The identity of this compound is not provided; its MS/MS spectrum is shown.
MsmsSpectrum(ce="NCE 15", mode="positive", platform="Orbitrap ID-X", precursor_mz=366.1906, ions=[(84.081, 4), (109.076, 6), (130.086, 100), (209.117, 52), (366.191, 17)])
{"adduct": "[M+H]+", "formula": "C19H27NO6", "smiles": "CCC(C(=O)N1CCCCC1C(=O)O)c1cc(OC)c(OC)c(OC)c1"}
